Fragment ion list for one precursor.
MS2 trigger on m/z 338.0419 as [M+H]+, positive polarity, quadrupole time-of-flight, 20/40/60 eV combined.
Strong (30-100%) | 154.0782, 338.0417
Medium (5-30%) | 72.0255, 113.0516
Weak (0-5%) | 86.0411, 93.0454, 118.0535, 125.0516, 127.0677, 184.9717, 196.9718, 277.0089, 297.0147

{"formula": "C13H13BrFN5", "smiles": "Cc1nc(C)c(F)c(N2CC(c3ncc(Br)cn3)C2)n1"}
